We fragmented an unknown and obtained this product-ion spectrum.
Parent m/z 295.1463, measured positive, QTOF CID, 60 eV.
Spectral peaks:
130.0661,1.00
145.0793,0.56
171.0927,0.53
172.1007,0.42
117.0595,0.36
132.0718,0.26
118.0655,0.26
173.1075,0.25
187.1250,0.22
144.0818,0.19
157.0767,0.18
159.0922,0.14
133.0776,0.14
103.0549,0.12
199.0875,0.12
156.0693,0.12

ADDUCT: [M+H]+
FORMULA: C15H19FN2O3
SMILES: COCC(=O)N1CCc2c(NC(=O)C(C)(C)F)cccc21
